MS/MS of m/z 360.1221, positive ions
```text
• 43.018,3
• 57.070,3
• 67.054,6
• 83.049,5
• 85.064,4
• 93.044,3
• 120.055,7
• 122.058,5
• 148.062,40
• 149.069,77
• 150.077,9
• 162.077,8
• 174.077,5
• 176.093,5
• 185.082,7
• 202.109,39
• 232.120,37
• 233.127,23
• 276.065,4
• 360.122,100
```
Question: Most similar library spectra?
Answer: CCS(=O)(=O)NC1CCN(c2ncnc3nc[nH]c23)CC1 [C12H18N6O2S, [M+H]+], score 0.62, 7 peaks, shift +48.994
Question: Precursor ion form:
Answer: [M+H]+
Question: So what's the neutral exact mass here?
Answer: 359.1149
Question: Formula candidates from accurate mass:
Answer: C17H18ClN5O2 (-0.2 ppm), C9H20Cl2FN9O (-1.0 ppm), C12H19Cl2N9 (+2.2 ppm), C15H22NO7P (+4.0 ppm); 44 CHNOPSFCl formulas within 5 ppm
Question: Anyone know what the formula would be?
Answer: C17H18ClN5O2
Question: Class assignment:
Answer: Organoheterocyclic compounds > Pyrazolopyrimidines > Pyrazolo3,4-dpyrimidines
Question: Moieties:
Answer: benzene ring; pyrazole; pyrimidine; aryl chloride
Question: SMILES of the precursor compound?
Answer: n1(C2CCOCC2)nc(COc2cccc(Cl)c2)c2c(N)ncnc21
Question: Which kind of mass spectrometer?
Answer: Orbitrap ID-X
Question: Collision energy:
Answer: stepped or merged NCE 20/45/60
